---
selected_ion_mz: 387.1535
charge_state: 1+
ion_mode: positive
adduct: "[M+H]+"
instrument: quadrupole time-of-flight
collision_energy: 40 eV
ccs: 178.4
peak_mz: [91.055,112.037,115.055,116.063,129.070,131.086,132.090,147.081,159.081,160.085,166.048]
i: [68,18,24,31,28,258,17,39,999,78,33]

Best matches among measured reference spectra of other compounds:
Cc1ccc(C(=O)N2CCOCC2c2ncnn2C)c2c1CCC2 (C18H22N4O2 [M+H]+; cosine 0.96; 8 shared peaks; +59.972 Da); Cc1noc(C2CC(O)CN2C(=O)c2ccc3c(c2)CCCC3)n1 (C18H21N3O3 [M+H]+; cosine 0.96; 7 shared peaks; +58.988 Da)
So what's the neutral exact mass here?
386.1453
From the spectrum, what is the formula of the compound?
C18H21F3N2O4
Precursor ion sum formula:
C18H22F3N2O4+
Which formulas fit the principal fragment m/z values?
166.048 C6H7F3NO+; 116.063 C9H8+
Structure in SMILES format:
Cc1cccc(CC(CNC(=O)C2CC(=O)N(CC(F)(F)F)C2)C(=O)O)c1
